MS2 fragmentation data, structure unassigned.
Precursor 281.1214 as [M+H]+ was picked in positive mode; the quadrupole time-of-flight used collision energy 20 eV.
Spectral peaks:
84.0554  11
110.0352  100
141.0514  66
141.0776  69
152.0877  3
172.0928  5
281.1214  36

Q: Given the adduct [M+H]+, what is the neutral mass? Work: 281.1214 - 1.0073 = 280.1141 Da.
Taking C13H14F2N4O from the 21 candidates at 10 ppm (+2.0 ppm error, RDBE 8).
The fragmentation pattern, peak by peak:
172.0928 C9H12F2N+, loss of C4H3N3O
141.0776 C5H9N4O+, loss of C8H6F2
141.0514 C8H7F2+, loss of C5H8N4O
110.0352 C4H4N3O+, loss of C9H11F2N
84.0554 C3H6N3+, loss of C10H9F2NO
Fragment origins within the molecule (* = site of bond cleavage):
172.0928 *N(C)C(C)c1ccc(F)c(F)c1
141.0776 *N(C)C(=O)Nc1cn[nH]c1
141.0514 *C(C)c1ccc(F)c(F)c1
110.0352 *C(=O)Nc1cn[nH]c1
Verdict: 1-[1-(3,4-difluorophenyl)ethyl]-1-methyl-3-(1H-pyrazol-4-yl)urea, formula C13H14F2N4O, SMILES CC(c1ccc(F)c(F)c1)N(C)C(=O)Nc1cn[nH]c1.
The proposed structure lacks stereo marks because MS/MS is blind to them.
